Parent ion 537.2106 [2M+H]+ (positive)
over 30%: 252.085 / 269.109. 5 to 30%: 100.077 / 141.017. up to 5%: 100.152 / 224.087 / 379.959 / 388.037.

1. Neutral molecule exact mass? 268.1023
2. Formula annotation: C13H14F2N2O2
3. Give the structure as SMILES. c1c(F)ccc(C(=O)N2CC(C)C(C(N)=O)C2)c1F
4. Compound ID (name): (3S,4S)-1-(2,4-difluorobenzoyl)-4-methylpyrrolidine-3-carboxamide
5. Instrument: Bruker timsTOF Pro 2
6. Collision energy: 40 eV
7. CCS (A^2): 222.4
